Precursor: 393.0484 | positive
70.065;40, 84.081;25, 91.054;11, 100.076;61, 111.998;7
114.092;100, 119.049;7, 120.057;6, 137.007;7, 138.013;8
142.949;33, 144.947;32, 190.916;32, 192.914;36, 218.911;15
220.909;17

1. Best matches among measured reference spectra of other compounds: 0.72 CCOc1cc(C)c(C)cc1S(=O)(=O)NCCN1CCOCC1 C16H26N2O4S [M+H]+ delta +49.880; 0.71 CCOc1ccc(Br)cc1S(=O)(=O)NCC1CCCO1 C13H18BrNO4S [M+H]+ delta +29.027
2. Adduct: [M+H]+
3. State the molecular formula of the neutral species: C14H21BrN2O4S
4. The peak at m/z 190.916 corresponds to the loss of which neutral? C9H18N2O3
5. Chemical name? 5-bromo-2-ethoxy-N-[2-(morpholin-4-yl)ethyl]benzene-1-sulfonamide
6. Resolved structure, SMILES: c1c(Br)ccc(OCC)c1S(=O)(=O)NCCN1CCOCC1
7. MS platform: Bruker timsTOF Pro 2
8. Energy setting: 60 eV
9. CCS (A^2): 180.2
